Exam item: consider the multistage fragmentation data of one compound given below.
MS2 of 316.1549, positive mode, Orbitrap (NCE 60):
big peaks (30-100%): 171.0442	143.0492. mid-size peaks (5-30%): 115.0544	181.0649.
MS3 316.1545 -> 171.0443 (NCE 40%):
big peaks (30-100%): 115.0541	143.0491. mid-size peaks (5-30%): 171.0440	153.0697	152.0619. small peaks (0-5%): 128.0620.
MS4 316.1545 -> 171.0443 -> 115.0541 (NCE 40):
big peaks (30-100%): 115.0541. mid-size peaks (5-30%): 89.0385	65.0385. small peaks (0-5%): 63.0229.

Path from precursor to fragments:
C18H22NO4+ -(C7H15NO2)-> C11H7O2+ -(C2O2)-> C9H7+
1. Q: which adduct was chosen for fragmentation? [M+H]+
2. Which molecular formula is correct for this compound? C18H21NO4
3. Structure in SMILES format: CCOc1ccc2ccccc2c1C(=O)N1CC(O)CC(O)C1
